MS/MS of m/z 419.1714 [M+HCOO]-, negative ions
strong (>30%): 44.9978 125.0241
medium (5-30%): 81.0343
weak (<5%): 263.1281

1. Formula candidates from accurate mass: C13H28ClFN4O5 (-0.1 ppm), C21H26O6 (+0.7 ppm), C14H26N6O4S (-1.1 ppm), C16H29F3O4S (-1.8 ppm); 41 CHNOPSFCl formulas within 5 ppm
2. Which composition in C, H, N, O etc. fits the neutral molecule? C21H26O6
3. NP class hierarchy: Terpenoids / Sesquiterpenoids / Drimane sesquiterpenoids
4. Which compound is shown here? Ustusolate e
5. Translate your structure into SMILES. CC1(C)CCCC2(C)C1C(OC(=O)C=CC=CC=O)C=C1COC(=O)C12O
6. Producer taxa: Aspergillus ustus
7. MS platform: Orbitrap ID-X
8. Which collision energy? 20% (normalized)
